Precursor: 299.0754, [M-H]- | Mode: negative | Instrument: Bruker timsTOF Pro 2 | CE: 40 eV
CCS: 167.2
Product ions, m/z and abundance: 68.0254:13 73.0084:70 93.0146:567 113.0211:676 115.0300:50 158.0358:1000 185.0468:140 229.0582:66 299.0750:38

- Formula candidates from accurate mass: C15H10F2N4O (+1.4 ppm), C10H8N10O2 (-1.6 ppm), C15H18F2S2 (+2.9 ppm), C8H15F2N4O4P (+9.3 ppm); 50 CHNOPSFCl formulas within 10 ppm
- Assigned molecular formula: C15H10F2N4O
- Assigned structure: n1cn(-c2cccc(NC(=O)c3cc(F)cc(F)c3)c2)cn1
